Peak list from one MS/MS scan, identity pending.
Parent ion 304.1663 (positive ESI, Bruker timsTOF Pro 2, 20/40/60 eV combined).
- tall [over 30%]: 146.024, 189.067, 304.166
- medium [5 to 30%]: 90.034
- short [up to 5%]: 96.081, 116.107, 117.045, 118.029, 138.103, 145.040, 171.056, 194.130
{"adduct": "[M+H]+", "neutral_mass": "303.1583", "precursor_ion": "C16H22N3O3+", "fragments": "189.067 C10H9N2O2+; 145.040 C8H5N2O+", "formula": "C16H21N3O3", "rdbe": "8", "groups": "alcohol; aniline nitrogen; benzene ring; pyrimidine", "smiles": "O=c1c2ccccc2nc(NCC2CCCCO2)n1CCO"}
